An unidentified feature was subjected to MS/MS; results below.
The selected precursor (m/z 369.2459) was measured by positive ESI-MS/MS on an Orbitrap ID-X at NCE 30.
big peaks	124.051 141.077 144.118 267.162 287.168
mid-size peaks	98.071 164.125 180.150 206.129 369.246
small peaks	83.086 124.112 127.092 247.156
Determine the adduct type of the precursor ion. [M+H]+. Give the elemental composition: C19H30F2N4O. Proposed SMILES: Cc1cn(C2CCCCC2)nc1NC(=O)NC(C)C1CCC(F)(F)CC1.
